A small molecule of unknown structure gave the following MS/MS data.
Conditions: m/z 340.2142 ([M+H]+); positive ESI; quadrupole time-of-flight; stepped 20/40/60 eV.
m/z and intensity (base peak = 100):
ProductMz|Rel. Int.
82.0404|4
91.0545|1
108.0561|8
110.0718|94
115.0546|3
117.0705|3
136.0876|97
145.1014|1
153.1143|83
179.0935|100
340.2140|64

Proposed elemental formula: C19H25N5O. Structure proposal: Cc1ccccc1C1(CNC(=O)NC(C)c2nnc3n2CCC3)CC1.
